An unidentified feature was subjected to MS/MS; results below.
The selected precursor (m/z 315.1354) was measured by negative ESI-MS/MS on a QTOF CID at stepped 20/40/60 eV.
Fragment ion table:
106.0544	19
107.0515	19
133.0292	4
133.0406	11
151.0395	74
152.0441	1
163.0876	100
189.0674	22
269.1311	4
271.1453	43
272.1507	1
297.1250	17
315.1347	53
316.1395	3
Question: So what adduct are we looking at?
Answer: [M-H]-
Question: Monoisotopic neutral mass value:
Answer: 316.1423
Question: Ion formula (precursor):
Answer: C17H19N2O4-
Question: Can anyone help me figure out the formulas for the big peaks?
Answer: 297.1250 C17H17N2O3-; 271.1453 C16H19N2O2-; 189.0674 C10H9N2O2-; 163.0876 C9H11N2O-; 151.0395 C8H7O3-; 133.0406 C7H5N2O-; 107.0515 C7H7O-; 106.0544 C6H6N2-
Question: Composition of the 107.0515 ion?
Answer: C7H7O-
Question: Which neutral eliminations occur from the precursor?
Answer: H2O (water) to 297.1250; CO2 (carbon dioxide) to 271.1453
Question: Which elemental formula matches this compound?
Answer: C17H20N2O4
Question: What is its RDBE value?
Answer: 9
Question: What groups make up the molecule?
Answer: carboxylic acid, amide, benzene ring
Question: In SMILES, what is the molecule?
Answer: CCC(=O)Nc1ccc(NC(=O)C2CC=CCC2C(=O)O)cc1
